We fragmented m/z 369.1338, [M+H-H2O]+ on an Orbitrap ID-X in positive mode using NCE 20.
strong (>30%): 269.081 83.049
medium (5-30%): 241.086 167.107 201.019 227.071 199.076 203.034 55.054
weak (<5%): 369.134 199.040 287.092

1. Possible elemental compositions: C21H22O7 (+1.4 ppm), C16H32Cl2N2S2 (-3.4 ppm), C17H21F3N4OS (-4.5 ppm), C15H24F2O9 (-4.5 ppm); 63 CHNOPSFCl formulas within 5 ppm
2. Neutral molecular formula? C21H22O7
3. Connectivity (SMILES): CC=C(C)C(=O)OC(COc1c2occc2cc2ccc(=O)oc12)C(C)(C)O
4. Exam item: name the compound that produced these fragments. Tomasin
